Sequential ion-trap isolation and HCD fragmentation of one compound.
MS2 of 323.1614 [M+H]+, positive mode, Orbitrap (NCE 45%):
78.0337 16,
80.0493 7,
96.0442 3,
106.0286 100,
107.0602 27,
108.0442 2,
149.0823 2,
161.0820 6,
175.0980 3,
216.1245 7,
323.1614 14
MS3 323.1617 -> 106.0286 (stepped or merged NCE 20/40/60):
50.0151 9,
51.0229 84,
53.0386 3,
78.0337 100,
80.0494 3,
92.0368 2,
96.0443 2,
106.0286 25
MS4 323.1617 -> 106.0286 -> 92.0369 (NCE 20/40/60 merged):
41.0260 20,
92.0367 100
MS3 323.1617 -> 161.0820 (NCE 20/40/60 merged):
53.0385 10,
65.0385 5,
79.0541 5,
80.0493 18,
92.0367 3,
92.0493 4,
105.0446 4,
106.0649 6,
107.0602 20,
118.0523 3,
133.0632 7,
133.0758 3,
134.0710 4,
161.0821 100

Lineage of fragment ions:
C17H19N6O+ -(C11H15N5)-> C6H4NO+
C17H19N6O+ -(C9H10N2O)-> C8H9N4+
1. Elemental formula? C17H18N6O
2. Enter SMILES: Cc1cccc2nnc(N3CCN(C(=O)c4cccnc4)CC3)n12
3. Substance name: 1-{5-METHYL-[1,2,4]TRIAZOLO[4,3-A]PYRIDIN-3-YL}-4-(PYRIDINE-3-CARBONYL)PIPERAZINE
